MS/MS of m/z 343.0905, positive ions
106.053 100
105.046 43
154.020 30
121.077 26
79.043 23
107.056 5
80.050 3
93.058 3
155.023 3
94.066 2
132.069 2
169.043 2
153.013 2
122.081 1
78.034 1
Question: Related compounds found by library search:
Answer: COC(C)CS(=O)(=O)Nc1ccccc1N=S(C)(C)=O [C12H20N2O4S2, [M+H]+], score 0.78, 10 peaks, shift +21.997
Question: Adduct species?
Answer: [M+H]+
Question: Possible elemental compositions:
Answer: C16H9F3N6 (-2.5 ppm), C13H18N4O3S2 (+3.5 ppm), C12H20ClFN2O4S (+4.6 ppm), C15H14ClF3N4 (-7.8 ppm), C15H19ClN2O3S (+8.0 ppm); 105 CHNOPSFCl formulas within 10 ppm
Question: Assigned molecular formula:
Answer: C13H18N4O3S2
Question: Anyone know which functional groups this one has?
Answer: aniline nitrogen, sulfonamide, benzene ring, imidazole
Question: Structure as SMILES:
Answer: Cc1nc(S(=O)(=O)Nc2ccc(N=S(C)(C)=O)cc2)cn1C
Question: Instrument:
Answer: Bruker timsTOF Pro 2
Question: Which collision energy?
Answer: 60 eV
